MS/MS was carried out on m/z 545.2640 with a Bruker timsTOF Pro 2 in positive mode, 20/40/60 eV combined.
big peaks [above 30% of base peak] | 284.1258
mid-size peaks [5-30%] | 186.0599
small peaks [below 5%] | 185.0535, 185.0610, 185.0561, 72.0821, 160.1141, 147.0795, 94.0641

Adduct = [2M+Na]+
Neutral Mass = 261.1365
Formula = C15H19NO3
Fragments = 284.1258 C15H19NNaO3+
Groups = carboxylic acid; amide; benzene ring
Smiles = CCN(C(=O)c1ccc2c(c1)CCC2)C(C)C(=O)O
